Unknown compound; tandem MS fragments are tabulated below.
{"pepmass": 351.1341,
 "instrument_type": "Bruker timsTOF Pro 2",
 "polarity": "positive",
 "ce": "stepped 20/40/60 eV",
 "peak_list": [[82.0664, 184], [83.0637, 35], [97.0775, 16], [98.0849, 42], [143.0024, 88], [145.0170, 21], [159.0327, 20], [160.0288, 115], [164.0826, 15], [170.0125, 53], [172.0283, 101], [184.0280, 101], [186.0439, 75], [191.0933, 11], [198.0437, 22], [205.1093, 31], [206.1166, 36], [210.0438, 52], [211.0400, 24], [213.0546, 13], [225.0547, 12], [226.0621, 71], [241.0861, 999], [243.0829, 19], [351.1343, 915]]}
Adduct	[M+H]+
Formula	C15H19ClN6O2
Smiles	COc1ncc(Cl)c(N2CCN(C)C(c3nc(C4CC4)no3)C2)n1
Name	5-chloro-4-[3-(3-cyclopropyl-1,2,4-oxadiazol-5-yl)-4-methylpiperazin-1-yl]-2-methoxypyrimidine
